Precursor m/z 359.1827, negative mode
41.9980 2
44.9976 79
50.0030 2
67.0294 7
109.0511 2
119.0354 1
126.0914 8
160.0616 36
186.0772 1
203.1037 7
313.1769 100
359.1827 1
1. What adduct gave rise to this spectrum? [M+HCOO]-
2. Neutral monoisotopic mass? 314.1855
3. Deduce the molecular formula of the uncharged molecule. C16H22N6O
4. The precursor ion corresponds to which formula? C17H23N6O3-
5. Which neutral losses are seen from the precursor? CH2O2 (formic acid from the adduct) to 313.1769
6. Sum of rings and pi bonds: 9
7. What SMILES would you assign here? O=C(NCCNc1ccc(-n2cccn2)nn1)C1CCCCC1
8. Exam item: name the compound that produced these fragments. N-(2-((6-(1H-pyrazol-1-yl)pyridazin-3-yl)amino)ethyl)cyclohexanecarboxamide
9. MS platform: Orbitrap ID-X
10. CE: merged NCE 15/20/60
